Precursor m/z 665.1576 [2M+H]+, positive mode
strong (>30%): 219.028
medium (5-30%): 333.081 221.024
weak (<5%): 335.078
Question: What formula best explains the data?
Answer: C15H13FN4O2S
Question: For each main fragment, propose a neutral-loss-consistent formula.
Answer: 333.081 C15H14FN4O2S+; 219.028 C12H8FOS+
Question: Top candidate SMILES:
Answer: Cc1sc(C(=O)NCc2n[nH]c(=O)[nH]2)cc1-c1ccc(F)cc1
Question: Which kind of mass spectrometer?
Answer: Bruker timsTOF Pro 2
Question: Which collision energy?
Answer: 40 eV
Question: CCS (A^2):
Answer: 246.8
